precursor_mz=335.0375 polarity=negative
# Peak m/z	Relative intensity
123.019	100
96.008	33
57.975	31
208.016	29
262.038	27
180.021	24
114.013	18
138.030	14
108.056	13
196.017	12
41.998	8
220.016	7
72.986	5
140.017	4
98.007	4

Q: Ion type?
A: [M-H]-
Q: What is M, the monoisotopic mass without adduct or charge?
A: 336.0448
Q: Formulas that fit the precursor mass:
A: C14H13ClN4O2S (0.0 ppm), C17H6F2N4O2 (-3.3 ppm), C10H11F2N4O5P (+3.8 ppm), C13H17ClO6S (+4.0 ppm); 62 CHNOPSFCl formulas within 5 ppm
Q: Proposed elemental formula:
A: C14H13ClN4O2S
Q: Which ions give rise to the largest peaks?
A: 220.016 C11H7ClNO2-, 114.013 C3H4N3S-, 41.998 CNO-
Q: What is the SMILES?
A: Cc1nnc(NC(=O)C2CC(=O)N(c3ccc(Cl)cc3)C2)s1
Q: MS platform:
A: Orbitrap ID-X
Q: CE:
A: 60% (normalized)
